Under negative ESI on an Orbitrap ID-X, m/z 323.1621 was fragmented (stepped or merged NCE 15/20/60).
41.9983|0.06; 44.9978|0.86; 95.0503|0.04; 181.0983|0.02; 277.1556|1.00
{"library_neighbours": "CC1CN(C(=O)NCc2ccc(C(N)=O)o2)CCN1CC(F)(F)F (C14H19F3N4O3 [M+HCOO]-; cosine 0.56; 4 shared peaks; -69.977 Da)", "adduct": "[M+HCOO]-", "candidate_formulas": "C13H27O4P (-2.9 ppm), C15H22N2O3 (+3.1 ppm), C13H24F2N2S (+3.8 ppm); 6 CHNOPSFCl formulas within 5 ppm", "formula": "C15H22N2O3", "groups": "amide; furan", "smiles": "Cc1coc(C)c1C(=O)NCC(=O)NC1CCCCC1"}
